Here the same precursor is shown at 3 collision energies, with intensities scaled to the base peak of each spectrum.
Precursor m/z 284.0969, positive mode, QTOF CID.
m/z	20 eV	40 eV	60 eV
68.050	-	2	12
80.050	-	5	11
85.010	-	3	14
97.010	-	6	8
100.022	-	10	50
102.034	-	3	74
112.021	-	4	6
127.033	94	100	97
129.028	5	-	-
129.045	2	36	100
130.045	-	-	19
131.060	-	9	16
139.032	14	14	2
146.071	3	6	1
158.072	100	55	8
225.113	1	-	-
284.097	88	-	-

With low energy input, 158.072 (C9H8N3+) is the prominent product ion; with high energy input, 129.045 (C8H5N2+) is.
ADDUCT: [M+H]+
FORMULA: C14H13N5S
SMILES: Nc1nc2c(s1)CN(c1cnc3ccccc3n1)CC2
